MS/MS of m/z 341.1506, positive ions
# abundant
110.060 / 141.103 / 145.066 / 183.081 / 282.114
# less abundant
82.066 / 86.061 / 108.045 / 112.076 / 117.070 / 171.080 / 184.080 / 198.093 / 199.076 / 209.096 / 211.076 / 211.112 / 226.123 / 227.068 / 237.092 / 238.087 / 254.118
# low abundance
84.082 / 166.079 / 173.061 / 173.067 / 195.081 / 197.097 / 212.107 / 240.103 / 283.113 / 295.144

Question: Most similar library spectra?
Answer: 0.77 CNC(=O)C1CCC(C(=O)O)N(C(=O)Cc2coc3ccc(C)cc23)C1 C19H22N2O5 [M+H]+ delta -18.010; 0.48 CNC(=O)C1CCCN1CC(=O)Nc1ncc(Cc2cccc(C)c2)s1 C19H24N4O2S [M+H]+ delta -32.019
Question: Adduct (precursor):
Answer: [M+H-H2O]+
Question: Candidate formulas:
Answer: C22H21F3O (-1.6 ppm), C18H28FO2PS (+2.0 ppm), C14H23ClF4N4 (-2.4 ppm), C19H22N2O5 (+2.8 ppm); 71 CHNOPSFCl formulas within 10 ppm
Question: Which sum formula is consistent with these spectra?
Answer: C19H22N2O5
Question: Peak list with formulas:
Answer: 282.114 C17H16NO3+; 254.118 C16H16NO2+; 237.092 C16H13O2+; 226.123 C15H16NO+; 211.076 C14H11O2+; 145.066 C10H9O+; 141.103 C7H13N2O+; 110.060 C6H8NO+
Question: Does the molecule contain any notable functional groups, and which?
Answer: carboxylic acid; amide; benzene ring; piperidine; furan
Question: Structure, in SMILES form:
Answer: CNC(=O)C1CCC(C(=O)O)N(C(=O)Cc2coc3cc(C)ccc23)C1
Question: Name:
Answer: (2S,5S)-1-[2-(6-methyl-1-benzofuran-3-yl)acetyl]-5-(methylcarbamoyl)piperidine-2-carboxylic acid
Question: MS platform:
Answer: Bruker timsTOF Pro 2
Question: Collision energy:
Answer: 40 eV
Question: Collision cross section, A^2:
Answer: 179.3
